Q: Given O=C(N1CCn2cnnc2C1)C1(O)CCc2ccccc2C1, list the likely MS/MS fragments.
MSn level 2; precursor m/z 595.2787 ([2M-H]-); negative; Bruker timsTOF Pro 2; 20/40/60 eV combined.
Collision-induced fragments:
297.136 100 C16H17N4O2-
216.104 18 C13H14NO2-
198.094 17 C13H12NO-
171.081 2 C12H11O-
Ion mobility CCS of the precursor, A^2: 229.7
